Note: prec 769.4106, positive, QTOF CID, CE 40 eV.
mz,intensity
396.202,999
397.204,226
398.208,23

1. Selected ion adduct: [2M+Na]+
2. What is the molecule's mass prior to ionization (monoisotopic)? 373.2114
3. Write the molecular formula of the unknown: C19H27N5O3
4. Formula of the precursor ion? C38H54N10NaO6+
